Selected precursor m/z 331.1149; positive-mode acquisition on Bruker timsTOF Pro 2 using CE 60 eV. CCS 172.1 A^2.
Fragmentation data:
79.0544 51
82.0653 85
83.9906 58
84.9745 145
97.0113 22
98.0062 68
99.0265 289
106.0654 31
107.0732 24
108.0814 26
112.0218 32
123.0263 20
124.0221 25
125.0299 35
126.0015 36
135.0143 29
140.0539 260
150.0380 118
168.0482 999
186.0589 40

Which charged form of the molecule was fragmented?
[M+H]+
Neutral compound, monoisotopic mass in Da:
330.1072
Precursor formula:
C14H23N2O3S2+
What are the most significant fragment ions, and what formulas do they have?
168.0482 C8H10NOS+, 150.0380 C8H8NS+, 140.0539 C7H10NS+, 99.0265 C5H7S+, 98.0062 C4H4NS+, 84.9745 C3HOS+, 83.9906 C3H2NS+, 82.0653 C5H8N+
The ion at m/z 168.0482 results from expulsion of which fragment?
C6H13NO2S
Elemental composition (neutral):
C14H22N2O3S2
Output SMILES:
CC(C)Cc1nc(C(=O)N2CCC(C)S(=O)(=O)CC2)cs1
Compound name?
7-methyl-4-[2-(2-methylpropyl)-1,3-thiazole-4-carbonyl]-1lambda6,4-thiazepane-1,1-dione
